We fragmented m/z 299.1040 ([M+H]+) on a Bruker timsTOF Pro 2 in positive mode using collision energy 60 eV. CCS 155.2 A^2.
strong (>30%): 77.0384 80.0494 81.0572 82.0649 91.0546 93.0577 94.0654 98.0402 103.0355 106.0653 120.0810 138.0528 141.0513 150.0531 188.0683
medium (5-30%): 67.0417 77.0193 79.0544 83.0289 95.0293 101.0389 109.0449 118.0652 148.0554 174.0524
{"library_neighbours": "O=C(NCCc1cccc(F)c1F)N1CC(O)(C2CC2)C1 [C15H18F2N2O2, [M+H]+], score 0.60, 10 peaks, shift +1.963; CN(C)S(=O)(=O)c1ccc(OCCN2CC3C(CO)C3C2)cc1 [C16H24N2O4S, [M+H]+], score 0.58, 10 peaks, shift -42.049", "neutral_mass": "298.0963", "candidate_formulas": "C11H17F3N2O2S (+1.5 ppm), C10H16F2N2O6 (-3.1 ppm), C21H14O2 (-8.9 ppm), C11H23ClN2OS2 (+9.0 ppm); 44 CHNOPSFCl formulas within 10 ppm", "formula": "C11H17F3N2O2S", "fragments": "150.0531 C6H7F3N+; 141.0513 C8H7F2+; 138.0528 C5H7F3N+; 106.0653 C7H8N+; 94.0654 C6H8N+; 91.0546 C7H7+; 81.0572 C5H7N+; 80.0494 C5H6N+", "name": "rac-(3R,4R)-1-(but-3-yn-1-yl)-N,N-dimethyl-4-(trifluoromethyl)pyrrolidine-3-sulfonamide", "smiles": "C#CCCN1CC(C(F)(F)F)C(S(=O)(=O)N(C)C)C1"}
